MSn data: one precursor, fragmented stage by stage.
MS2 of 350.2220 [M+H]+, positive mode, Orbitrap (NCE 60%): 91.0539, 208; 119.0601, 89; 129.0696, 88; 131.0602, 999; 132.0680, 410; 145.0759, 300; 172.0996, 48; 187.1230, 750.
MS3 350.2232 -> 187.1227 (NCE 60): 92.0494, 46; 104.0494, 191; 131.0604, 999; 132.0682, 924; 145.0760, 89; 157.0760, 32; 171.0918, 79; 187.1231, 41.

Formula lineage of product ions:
C22H28N3O+ -(C10H13NO)-> C12H15N2+
formula: C22H27N3O
smiles: CC(C)CC(NC(=O)CCCc1ccccc1)c1nc2ccccc2[nH]1
